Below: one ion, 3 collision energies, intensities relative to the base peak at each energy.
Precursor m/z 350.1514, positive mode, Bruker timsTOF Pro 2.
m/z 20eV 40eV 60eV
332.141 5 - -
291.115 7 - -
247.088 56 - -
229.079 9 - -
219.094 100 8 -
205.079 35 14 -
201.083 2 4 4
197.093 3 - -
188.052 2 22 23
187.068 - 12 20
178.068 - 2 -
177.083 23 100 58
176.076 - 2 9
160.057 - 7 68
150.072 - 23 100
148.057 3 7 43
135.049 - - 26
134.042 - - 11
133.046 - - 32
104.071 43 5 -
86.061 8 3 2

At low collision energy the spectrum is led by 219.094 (C12H12FN2O+); at high energy, 150.072 (C9H9FN+) takes over.
- Adduct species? [M+H]+
- Major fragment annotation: 247.088 C13H12FN2O2+; 219.094 C12H12FN2O+; 205.079 C11H10FN2O+; 188.052 C11H7FNO+; 187.068 C11H8FN2+; 177.083 C10H10FN2+; 160.057 C10H7FN+; 150.072 C9H9FN+
- Which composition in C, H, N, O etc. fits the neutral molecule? C17H20FN3O4
- What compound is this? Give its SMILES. CC(=O)NC(Cc1c[nH]c2cc(F)ccc12)C(=O)NCC(C)C(=O)O
